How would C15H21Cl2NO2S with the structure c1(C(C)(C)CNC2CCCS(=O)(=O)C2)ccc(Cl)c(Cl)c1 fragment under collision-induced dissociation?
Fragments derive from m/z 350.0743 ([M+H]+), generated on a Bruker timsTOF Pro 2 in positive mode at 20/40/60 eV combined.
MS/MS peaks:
Masse 123.0004 Int. 60
Masse 133.0324 Int. 92 <C5H9O2S+>
Masse 150.0589 Int. 219 <C5H12NO2S+>
Masse 158.9768 Int. 999
Masse 172.9923 Int. 46 <C8H7Cl2+>
Masse 201.0239 Int. 85 <C10H11Cl2+>
Masse 350.0751 Int. 599 <C15H22Cl2NO2S+>
